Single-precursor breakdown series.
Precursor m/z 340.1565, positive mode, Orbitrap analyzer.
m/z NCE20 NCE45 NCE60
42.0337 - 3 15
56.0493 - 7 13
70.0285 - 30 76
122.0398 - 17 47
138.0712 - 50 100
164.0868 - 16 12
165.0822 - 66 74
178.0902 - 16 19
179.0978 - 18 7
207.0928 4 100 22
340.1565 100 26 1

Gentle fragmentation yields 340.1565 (C18H19FN5O+) as the main ion, while stronger fragmentation makes 138.0712 (C8H9FN+) the main ion.
Question: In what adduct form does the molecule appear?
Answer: [M+H]+
Question: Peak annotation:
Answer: 207.0928 C11H12FN2O+; 179.0978 C10H12FN2+; 178.0902 C10H11FN2+; 165.0822 C9H10FN2+; 164.0868 C10H11FN+; 138.0712 C8H9FN+; 122.0398 C7H5FN+; 70.0285 C3H4NO+
Question: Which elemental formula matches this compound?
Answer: C18H18FN5O
Question: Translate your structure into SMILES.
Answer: c1cc(C(=O)N2CCN(c3ccccc3F)CC2)nn2cc(C)nc12
